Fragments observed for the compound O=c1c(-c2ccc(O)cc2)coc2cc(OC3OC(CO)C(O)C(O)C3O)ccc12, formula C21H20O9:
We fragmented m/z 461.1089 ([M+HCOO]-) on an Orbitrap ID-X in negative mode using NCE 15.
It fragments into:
Tall (> 30 %): [253.0496]
Medium (5–30 %): [44.9979 415.1019]
Short (≤ 5 %): [461.1070]
